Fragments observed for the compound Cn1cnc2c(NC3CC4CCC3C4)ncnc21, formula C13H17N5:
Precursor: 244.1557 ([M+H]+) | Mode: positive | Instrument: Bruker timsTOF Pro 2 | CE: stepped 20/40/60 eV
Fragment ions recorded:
Major, > 30 % at m/z 150.078, 244.156.
Moderate, 5–30 % at m/z 67.054, 95.086, 108.056, 133.051.
Minor, ≤ 5 % at m/z 106.040, 123.067.
